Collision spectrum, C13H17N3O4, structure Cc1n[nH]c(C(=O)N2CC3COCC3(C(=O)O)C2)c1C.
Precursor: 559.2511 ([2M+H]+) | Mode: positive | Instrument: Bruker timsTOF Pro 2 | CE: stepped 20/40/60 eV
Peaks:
280.130 999
123.056 324
140.071 70
158.079 24
